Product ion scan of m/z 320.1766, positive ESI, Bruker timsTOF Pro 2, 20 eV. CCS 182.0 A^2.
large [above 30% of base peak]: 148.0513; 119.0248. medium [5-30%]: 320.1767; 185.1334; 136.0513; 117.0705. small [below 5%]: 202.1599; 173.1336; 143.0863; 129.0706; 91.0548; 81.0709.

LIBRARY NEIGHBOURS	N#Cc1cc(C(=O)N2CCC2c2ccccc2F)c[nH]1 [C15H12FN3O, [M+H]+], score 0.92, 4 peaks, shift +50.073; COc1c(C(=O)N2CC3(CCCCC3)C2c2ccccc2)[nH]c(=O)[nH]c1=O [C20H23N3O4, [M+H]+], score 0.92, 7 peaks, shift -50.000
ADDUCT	[M+H]+
FORMULA	C20H21N3O
NAME	4-{1-phenyl-2-azaspiro[3.5]nonane-2-carbonyl}-1H-pyrrole-2-carbonitrile
SMILES	N#Cc1cc(C(=O)N2CC3(CCCCC3)C2c2ccccc2)c[nH]1
